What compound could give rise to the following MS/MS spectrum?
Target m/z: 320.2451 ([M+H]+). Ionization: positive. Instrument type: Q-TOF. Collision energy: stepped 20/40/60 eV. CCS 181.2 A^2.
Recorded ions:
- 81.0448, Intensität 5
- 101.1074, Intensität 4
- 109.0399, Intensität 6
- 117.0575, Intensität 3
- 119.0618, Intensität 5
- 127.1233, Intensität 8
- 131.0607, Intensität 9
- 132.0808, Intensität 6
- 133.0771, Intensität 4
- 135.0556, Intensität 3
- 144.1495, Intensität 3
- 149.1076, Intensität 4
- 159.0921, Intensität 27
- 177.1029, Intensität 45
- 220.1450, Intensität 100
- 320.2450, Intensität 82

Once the [M+H]+ adduct is accounted for, M = 320.2451 - 1.0073 = 319.2378 Da.
Candidates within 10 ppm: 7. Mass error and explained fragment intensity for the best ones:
C14H30FN5O2 -1.7 ppm, 12%
C17H29N5O +1.9 ppm, 96%
C15H34N3O2P -3.3 ppm, 7%
Fragment-based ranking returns C17H29N5O; error = +1.9 ppm, RDBE = 6.
Taking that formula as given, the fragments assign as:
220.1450 C12H18N3O+, loss of C5H12N2
177.1029 C10H13N2O+, loss of C7H17N3
159.0921 C10H11N2+, loss of C7H19N3O
132.0808 C9H10N+, loss of C8H20N4O
131.0607 C8H7N2+, loss of C9H23N3O
127.1233 C7H15N2+, loss of C10H15N3O
109.0399 C5H5N2O+, loss of C12H25N3
Pieces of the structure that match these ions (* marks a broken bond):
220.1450 *CCNC(=O)c1c[nH]nc1C1CCCCC1
177.1029 *C(=O)c1c[nH]nc1C1CCCCC1
127.1233 *CCN1CCN(C)CC1
Conclusion: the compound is CN1CCN(CCNC(=O)c2c[nH]nc2C2CCCCC2)CC1, formula C17H29N5O.
